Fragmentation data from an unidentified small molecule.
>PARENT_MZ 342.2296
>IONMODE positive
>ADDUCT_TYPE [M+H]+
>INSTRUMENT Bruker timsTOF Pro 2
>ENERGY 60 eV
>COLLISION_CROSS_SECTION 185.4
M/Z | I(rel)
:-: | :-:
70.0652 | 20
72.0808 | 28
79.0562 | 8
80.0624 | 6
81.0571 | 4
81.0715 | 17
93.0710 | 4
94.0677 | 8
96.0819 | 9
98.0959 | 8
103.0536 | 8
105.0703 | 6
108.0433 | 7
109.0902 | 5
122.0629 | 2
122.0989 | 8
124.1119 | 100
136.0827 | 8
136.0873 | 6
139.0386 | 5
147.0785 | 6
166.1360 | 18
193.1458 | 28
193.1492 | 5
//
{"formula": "C19H27N5O", "smiles": "CC(C(=O)NCCc1ccccc1)N1CCCC(Cn2cncn2)C1"}
